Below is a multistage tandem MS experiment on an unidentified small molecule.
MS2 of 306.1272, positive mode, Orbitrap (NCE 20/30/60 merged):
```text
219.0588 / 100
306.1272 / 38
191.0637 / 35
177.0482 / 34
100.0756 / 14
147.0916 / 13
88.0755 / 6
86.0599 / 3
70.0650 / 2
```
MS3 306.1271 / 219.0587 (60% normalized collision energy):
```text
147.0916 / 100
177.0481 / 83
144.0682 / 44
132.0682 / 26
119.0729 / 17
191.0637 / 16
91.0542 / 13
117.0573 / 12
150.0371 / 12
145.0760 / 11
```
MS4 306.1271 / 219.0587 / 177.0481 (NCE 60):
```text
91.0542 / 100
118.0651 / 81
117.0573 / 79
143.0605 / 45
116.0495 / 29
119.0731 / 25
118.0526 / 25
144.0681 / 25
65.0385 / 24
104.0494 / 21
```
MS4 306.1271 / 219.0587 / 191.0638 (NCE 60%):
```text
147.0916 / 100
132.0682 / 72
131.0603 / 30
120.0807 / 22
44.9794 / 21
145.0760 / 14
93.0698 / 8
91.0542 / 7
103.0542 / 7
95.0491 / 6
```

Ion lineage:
C15H20N3O2S+, minus C4H9NO gives C11H11N2OS+, minus C2H2O gives C9H9N2S+
C15H20N3O2S+, minus C4H9NO gives C11H11N2OS+, minus CO gives C10H11N2S+
adduct	[M+H]+
formula	C15H19N3O2S
smiles	Cc1ccc2[nH]c(SCC(=O)N3CCOCC3)nc2c1C
